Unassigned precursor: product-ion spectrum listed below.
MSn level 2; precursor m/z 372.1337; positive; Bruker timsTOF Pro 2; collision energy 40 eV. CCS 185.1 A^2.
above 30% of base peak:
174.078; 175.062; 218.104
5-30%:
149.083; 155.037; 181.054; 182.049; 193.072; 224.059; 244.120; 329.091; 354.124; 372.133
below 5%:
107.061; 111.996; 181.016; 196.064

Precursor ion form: [M+H]+. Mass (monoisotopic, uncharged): 371.1261. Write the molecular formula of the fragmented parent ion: C17H19ClN7O+. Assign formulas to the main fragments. 218.104 C10H12N5O+; 175.062 C8H7N4O+; 174.078 C8H8N5+. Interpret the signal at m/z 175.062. C8H7N4O+. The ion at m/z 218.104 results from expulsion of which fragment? C7H7ClN2. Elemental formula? C17H18ClN7O. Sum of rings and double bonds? 12. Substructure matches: amide; pyridine; piperazine; pyrimidine; aryl chloride. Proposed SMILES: O=C(c1nc2nc(C)cc(C)n2n1)N1CCN(c2ccc(Cl)cn2)CC1.
